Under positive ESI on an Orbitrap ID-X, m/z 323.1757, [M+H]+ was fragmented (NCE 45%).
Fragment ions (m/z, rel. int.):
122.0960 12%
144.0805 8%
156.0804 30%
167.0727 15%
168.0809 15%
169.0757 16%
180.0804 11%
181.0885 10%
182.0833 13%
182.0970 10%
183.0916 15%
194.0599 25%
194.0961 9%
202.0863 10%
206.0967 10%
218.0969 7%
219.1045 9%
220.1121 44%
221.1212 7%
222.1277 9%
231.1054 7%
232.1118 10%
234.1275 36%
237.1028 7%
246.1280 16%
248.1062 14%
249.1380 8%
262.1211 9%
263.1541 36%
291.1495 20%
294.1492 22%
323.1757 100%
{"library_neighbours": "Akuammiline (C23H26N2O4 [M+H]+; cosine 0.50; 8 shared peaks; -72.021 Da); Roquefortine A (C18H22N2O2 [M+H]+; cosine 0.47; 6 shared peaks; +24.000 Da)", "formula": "C20H22N2O2", "class": "Akuammilan and related alkaloids", "groups": "ester; methoxy; tertiary amine; benzene ring", "smiles": "CC=C1CN2CCC34C(=Nc5ccccc53)C2CC1C4C(=O)OC", "name": "Strictamine", "reported_from": "Vinca minor, Rhazya stricta, Alstonia scholaris, among others"}
